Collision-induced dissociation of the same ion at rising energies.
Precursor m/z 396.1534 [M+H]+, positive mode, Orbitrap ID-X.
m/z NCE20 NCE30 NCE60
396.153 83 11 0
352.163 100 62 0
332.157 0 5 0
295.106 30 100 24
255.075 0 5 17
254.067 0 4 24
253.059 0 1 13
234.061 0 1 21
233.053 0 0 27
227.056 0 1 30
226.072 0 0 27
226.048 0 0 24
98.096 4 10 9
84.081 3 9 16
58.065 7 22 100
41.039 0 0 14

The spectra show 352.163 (C18H21F3N3O+) as the strongest signal at low energy, with 58.065 (C3H8N+) taking its place at high energy.
What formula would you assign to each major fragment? 352.163 C18H21F3N3O+, 295.106 C15H14F3N2O+, 255.075 C12H10F3N2O+, 254.067 C12H9F3N2O+, 253.059 C12H8F3N2O+, 227.056 C11H8F3NO+, 226.072 C11H9F3N2+, 226.048 C11H7F3NO+
What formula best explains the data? C19H20F3N3O3
Proposed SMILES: CC1CN(c2c(F)c(F)c3c(=O)c(C(=O)O)cn(C4CC4)c3c2F)CC(C)N1
Common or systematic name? Orbifloxacin
